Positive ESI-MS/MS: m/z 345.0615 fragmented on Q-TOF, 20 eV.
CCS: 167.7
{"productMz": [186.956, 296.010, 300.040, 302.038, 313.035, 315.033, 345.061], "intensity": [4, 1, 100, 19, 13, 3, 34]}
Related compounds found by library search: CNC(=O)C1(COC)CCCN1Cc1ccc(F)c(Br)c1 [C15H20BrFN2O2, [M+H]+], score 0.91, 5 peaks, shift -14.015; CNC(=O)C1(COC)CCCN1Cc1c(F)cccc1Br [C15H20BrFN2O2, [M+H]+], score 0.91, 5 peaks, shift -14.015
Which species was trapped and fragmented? [M+H]+
Elemental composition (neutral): C14H18BrFN2O2
Structure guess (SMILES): c1cc(Br)c(F)c(CN2CCCC2(COC)C(N)=O)c1
What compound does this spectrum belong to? 1-[(3-bromo-2-fluorophenyl)methyl]-2-(methoxymethyl)pyrrolidine-2-carboxamide
